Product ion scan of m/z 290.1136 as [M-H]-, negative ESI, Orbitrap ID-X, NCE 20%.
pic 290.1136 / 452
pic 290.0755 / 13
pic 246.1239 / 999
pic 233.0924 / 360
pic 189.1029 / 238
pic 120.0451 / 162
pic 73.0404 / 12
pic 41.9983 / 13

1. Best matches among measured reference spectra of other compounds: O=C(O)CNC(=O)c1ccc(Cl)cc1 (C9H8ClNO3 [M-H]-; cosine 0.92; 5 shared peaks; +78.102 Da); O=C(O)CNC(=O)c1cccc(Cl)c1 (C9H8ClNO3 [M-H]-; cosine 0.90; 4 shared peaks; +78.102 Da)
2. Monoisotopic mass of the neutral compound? 291.1219
3. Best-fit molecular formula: C14H17N3O4
4. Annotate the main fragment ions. 246.1239 C13H16N3O2-, 233.0924 C12H13N2O3-, 189.1029 C11H13N2O-, 120.0451 C7H6NO-
5. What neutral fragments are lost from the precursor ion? CO2 (carbon dioxide) to 246.1239
6. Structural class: Carboxylic acids and derivatives
7. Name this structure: Danegaptide
8. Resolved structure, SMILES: NCC(=O)N1CC(NC(=O)c2ccccc2)CC1C(=O)O
